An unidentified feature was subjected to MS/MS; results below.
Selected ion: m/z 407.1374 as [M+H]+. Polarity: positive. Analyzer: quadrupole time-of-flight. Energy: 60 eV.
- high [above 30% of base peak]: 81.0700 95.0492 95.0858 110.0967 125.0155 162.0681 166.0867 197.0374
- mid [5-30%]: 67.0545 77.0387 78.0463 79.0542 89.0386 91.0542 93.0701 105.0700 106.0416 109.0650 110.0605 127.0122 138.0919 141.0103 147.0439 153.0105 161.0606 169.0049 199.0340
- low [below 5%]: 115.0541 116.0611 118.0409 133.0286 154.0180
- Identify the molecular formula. C20H23ClN2O5
- Structure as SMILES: O=C(CN1C(=O)C2CCCCC2C1=O)NCCc1cc(Cl)c2c(c1)OCCO2
